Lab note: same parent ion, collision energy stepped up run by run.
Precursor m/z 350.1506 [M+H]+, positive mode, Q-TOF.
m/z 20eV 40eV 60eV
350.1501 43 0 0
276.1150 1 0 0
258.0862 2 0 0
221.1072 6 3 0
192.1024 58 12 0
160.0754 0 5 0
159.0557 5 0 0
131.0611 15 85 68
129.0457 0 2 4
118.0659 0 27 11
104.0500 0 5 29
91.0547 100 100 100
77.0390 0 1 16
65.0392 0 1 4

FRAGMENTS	192.1024 C11H14NO2+; 131.0611 C8H7N2+; 118.0659 C8H8N+; 104.0500 C7H6N+; 91.0547 C7H7+; 77.0390 C6H5+
FORMULA	C20H19N3O3
SMILES	C(=O)(CCN(Cc1ccccc1)C(=O)c1cnc2ccccc2n1)OC
